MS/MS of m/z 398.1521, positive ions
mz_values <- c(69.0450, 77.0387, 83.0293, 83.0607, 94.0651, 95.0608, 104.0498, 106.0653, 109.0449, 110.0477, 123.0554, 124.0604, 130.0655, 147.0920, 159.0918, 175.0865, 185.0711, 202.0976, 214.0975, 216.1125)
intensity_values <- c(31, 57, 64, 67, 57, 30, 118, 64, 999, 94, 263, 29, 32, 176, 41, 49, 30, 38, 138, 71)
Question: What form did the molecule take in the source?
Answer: [M+H]+
Question: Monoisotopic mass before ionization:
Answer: 397.1438
Question: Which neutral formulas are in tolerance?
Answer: C21H20FN3O4 (+2.6 ppm), C19H20ClN7O (+7.6 ppm), C13H28ClN7OS2 (-9.3 ppm); 129 CHNOPSFCl formulas within 10 ppm
Question: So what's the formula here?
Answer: C21H20FN3O4
Question: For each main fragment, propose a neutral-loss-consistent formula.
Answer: 216.1125 C12H14N3O+, 214.0975 C12H12N3O+, 147.0920 C9H11N2+, 109.0449 C7H6F+, 83.0607 C4H7N2+
Question: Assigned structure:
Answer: c1cccc(F)c1CC(=O)OCC(=O)Nc1c(C)n(C)n(-c2ccccc2)c1=O
Question: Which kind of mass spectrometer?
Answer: Bruker timsTOF Pro 2
Question: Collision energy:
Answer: 60 eV
Question: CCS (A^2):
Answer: 193.1
